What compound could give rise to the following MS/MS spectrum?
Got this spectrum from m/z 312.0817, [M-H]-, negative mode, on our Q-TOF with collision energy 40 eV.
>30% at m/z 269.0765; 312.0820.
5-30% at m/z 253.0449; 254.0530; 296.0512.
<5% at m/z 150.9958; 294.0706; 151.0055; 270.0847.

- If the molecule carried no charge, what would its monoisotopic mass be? 313.0885
- Precursor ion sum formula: C16H14N3O2S-
- Which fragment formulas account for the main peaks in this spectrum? 296.0512 C15H10N3O2S-; 269.0765 C15H13N2OS-; 254.0530 C14H10N2OS-; 253.0449 C14H9N2OS-; 150.9958 C6H3N2OS-
- Identify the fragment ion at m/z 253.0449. C14H9N2OS-
- Detected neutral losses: CHNO (isocyanic acid) to 269.0765
- Which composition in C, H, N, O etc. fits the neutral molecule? C16H15N3O2S
- Calculate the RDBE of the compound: 11
- Identify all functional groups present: amide, benzene ring, thiophene, pyrimidine
- Proper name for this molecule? 3-[4-oxo-5-(propan-2-yl)-3H,4H-thieno[2,3-d]pyrimidin-2-yl]benzamide
- Output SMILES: CC(C)c1csc2nc(-c3cccc(C(N)=O)c3)[nH]c(=O)c12
